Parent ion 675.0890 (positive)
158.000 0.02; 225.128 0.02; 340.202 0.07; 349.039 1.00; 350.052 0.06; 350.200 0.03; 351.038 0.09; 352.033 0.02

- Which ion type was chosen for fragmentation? [2M+Na]+
- Give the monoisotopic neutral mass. 326.0507
- Formula: C12H14N4O3S2
- Groups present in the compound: amide; sulfonamide; benzene ring
- Connectivity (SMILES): CCC(=O)Nc1ccc(S(=O)(=O)Nc2nnc(C)s2)cc1
- MS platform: Bruker timsTOF Pro 2
- Energy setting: 20/40/60 eV combined
- Collision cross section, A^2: 248.3
